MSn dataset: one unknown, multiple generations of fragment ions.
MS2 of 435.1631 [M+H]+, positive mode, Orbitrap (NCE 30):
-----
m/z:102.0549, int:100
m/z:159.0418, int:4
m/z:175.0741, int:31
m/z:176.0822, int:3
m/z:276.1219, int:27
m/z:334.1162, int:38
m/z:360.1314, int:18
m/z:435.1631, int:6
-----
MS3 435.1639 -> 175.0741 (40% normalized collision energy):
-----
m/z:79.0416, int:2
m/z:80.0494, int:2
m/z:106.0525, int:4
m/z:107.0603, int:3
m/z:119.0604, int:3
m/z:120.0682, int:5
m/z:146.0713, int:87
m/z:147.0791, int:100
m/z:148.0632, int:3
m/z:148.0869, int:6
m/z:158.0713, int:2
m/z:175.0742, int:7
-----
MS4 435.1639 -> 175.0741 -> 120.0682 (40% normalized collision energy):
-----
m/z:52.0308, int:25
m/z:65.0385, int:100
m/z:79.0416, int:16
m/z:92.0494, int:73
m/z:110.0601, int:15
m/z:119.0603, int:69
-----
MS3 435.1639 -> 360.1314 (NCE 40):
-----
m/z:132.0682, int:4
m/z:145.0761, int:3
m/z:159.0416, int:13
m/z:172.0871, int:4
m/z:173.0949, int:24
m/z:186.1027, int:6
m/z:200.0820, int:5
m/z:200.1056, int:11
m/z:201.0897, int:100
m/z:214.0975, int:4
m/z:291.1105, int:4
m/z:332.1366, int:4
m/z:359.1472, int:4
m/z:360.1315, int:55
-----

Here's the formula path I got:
C21H22F3N4O3+ -(C12H13F3NO2)-> C9H9N3O+ -(C2HNO)-> C7H8N2+
C21H22F3N4O3+ -(C2H5NO2)-> C19H17F3N3O+
Formula: C21H21F3N4O3
Smiles: Cc1nc2ccc(NCc3cccc(C(F)(F)F)c3)cc2n(CCNC(=O)CO)c1=O
